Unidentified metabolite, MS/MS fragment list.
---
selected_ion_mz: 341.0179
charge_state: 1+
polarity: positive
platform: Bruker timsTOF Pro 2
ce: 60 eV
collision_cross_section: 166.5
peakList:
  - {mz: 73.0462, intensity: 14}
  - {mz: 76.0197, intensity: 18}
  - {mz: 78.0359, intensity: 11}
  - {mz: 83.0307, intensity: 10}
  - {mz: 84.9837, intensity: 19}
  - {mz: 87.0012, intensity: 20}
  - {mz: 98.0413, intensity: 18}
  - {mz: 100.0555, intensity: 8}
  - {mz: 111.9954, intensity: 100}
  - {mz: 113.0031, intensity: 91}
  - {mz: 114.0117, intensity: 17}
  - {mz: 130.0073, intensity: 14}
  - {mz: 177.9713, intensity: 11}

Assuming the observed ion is [M+H]+, M is 341.0179 - 1.0073 = 340.0106 Da.
Mass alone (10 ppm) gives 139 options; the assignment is C11H11ClF2N2O4S, error +3.0 ppm, RDBE 6.
What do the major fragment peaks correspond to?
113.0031 C5H2FO2+, loss of C6H10ClFN2O2S
111.9954 C5H3ClN+, loss of C6H9F2NO4S
100.0555 C5H7FN+, loss of C6H5ClFNO4S
83.0307 C2H5F2O+, loss of C9H7ClN2O3S
73.0462 C4H6F+, loss of C7H6ClFN2O4S
Fragment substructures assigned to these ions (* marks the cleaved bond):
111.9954 *c1cncc(Cl)c1
Assigned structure O=C(O)C1CN(S(=O)(=O)c2cncc(Cl)c2)CCC1(F)F; molecular formula C11H11ClF2N2O4S.
Remember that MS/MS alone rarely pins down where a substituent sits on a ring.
